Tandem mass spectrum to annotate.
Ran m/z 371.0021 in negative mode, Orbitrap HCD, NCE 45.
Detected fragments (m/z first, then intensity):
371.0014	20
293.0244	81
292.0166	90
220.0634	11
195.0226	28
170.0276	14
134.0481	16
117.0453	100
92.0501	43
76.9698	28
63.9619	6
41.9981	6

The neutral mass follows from [M-H]- as 371.0021 + 1.0073 = 372.0094 Da.
Accurate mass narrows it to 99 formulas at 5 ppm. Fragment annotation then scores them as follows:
C13H10ClFN4O4S -0.4 ppm, 97%
C10H13FN2O8S2 -1.0 ppm, 97%
C14H8N6O3S2 -1.5 ppm, 94%
C14H14ClN2O4PS -1.8 ppm, 100%
C15H14Cl2N2O3S -2.3 ppm, 100%
On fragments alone C15H14Cl2N2O3S and C14H14ClN2O4PS are a draw. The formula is C15H14Cl2N2O3S (-2.3 ppm, RDBE 9).
Fragment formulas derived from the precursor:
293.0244 C14H11Cl2N2O-, loss of CH2O2S
292.0166 C14H10Cl2N2O-, loss of CH3O2S
220.0634 C14H8N2O-, loss of CH5Cl2O2S
195.0226 C8H7N2O2S-, loss of C7H6Cl2O
170.0276 C7H8NO2S-, loss of C8H5Cl2NO
134.0481 C7H6N2O-, loss of C8H7Cl2O2S
117.0453 C7H5N2-, loss of C8H8Cl2O3S
92.0501 C6H6N-, loss of C9H7Cl2NO3S
76.9698 CHO2S-, loss of C14H12Cl2N2O
Annotated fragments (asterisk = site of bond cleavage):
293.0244 *Nc1ccc(C(=O)NCc2ccc(Cl)cc2Cl)cc1
292.0166 *Nc1ccc(C(=O)NCc2ccc(Cl)cc2Cl)cc1
170.0276 *c1ccc(NS(C)(=O)=O)cc1
134.0481 *NC(=O)c1ccc(N*)cc1
ID: CS(=O)(=O)Nc1ccc(C(=O)NCc2ccc(Cl)cc2Cl)cc1  FORMULA: C15H14Cl2N2O3S
